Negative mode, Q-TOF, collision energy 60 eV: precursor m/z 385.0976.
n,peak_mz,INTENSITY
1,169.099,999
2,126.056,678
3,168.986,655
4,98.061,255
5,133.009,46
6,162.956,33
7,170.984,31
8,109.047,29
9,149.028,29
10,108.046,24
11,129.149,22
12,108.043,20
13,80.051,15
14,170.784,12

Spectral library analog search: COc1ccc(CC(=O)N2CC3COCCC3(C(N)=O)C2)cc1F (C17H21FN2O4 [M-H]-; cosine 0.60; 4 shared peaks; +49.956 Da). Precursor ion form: [M+HCOO]-. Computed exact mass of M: 340.0990. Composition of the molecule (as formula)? C16H18ClFN2O3. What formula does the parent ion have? C17H19ClFN2O5-. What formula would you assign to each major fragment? 169.099 C8H13N2O2-; 126.056 C6H8NO2-; 98.061 C5H8NO-. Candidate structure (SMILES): NC(=O)C12CCOCC1CN(C(=O)Cc1ccc(F)cc1Cl)C2.
